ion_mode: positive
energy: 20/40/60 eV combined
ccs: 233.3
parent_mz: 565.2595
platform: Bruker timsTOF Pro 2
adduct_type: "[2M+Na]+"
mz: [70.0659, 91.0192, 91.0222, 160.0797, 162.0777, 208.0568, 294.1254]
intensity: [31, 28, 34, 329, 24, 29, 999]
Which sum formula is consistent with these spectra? C12H21N3O2S
Can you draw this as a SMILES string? CCCc1nc(CN2CC(C)S(=O)C(C)C2)no1
